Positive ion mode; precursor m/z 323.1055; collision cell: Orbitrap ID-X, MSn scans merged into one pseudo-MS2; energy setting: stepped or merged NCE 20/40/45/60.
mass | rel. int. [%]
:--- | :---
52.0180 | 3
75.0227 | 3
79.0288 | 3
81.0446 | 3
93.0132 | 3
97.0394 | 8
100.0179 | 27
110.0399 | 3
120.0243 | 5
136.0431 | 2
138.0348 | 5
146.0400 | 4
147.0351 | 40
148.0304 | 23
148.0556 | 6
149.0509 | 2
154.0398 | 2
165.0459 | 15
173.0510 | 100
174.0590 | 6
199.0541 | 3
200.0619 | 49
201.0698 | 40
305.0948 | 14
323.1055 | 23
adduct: [M+H]+
formula: C16H11FN6O
smiles: c1cc(F)cc2nc(NNC(=O)c3cnccn3)c3cccn3c12
